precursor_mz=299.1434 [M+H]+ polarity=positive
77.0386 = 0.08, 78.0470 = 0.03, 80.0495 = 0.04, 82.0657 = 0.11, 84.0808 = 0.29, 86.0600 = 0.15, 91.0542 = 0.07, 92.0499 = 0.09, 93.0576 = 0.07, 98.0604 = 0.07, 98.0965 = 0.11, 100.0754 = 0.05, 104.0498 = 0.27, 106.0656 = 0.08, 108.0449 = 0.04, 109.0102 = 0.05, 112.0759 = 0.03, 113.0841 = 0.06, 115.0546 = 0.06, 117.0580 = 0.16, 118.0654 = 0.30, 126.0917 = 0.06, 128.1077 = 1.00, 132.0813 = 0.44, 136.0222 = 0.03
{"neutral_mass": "298.1351", "candidate_formulas": "C14H19F5O (+1.7 ppm), C14H22N2O3S (+3.4 ppm), C11H20F2N2O5 (+7.0 ppm), C11H26N2O3S2 (-7.9 ppm), C14H25ClF2S (+9.3 ppm); 31 CHNOPSFCl formulas within 10 ppm", "formula": "C14H22N2O3S", "fragments": "132.0813 C9H10N+, 128.1077 C7H14NO+, 118.0654 C8H8N+, 117.0580 C8H7N+, 98.0965 C6H12N+, 86.0600 C4H8NO+, 84.0808 C5H10N+, 82.0657 C5H8N+", "smiles": "CC(CN1CCOCC1)Nc1ccccc1S(C)(=O)=O", "instrument": "Bruker timsTOF Pro 2", "collision_energy": "60 eV", "ccs": "162.3"}
